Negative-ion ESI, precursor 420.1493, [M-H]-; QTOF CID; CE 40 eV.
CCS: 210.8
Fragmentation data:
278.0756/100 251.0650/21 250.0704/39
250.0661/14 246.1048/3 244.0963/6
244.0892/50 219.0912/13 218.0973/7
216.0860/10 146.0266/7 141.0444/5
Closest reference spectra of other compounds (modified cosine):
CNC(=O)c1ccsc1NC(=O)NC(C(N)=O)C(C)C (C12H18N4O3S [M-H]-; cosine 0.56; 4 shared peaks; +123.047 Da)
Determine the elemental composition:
C22H23N5O2S
Which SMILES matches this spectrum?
CC(C)(C)NC(=O)NC(=O)CSc1nnc(-c2ccccc2)c(-c2ccccc2)n1
Name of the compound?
3-tert-butyl-1-{2-[(5,6-diphenyl-1,2,4-triazin-3-yl)sulfanyl]acetyl}urea
